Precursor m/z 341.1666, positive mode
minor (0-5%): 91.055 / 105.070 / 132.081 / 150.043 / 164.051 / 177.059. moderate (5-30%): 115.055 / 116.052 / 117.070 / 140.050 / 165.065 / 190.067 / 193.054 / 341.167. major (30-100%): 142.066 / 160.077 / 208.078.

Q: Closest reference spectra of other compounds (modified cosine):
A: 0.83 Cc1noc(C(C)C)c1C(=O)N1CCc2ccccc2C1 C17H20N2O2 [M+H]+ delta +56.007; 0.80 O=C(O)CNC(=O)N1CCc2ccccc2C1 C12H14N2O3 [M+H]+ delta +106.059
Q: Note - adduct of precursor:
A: [M+H]+
Q: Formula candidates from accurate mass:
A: C21H25O2P (+0.3 ppm), C11H23F2N6O2P (+1.5 ppm), C20H21FN2O2 (+1.8 ppm), C17H25ClF4 (+3.6 ppm), C14H26ClFN2O4 (+8.3 ppm); 45 CHNOPSFCl formulas within 10 ppm
Q: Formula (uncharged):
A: C20H21FN2O2
Q: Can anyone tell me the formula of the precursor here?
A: C20H22FN2O2+
Q: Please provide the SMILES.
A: COc1cc2c(cc1F)CN(C(=O)N1CCc3ccccc3C1)CC2
Q: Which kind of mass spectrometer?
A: Bruker timsTOF Pro 2
Q: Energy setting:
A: stepped 20/40/60 eV
Q: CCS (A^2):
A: 181.9
